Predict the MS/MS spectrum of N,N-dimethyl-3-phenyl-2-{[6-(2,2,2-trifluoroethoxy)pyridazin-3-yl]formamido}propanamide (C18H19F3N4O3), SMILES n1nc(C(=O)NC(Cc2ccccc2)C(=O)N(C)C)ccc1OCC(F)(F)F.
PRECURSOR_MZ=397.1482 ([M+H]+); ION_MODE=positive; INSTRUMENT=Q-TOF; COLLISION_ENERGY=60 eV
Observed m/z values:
(177.028 999) "C6H4F3N2O+";(91.055 326);(95.025 255);(103.055 240);(205.023 218) "C7H4F3N2O2+";(94.017 157);(167.074 120);(195.039 102);(233.042 70);(306.086 55) "C15H11F3N3O+";(77.039 52);(118.066 50);(179.045 42);(149.027 41);(94.006 32);(223.033 29)
Ion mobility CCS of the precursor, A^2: 192.0
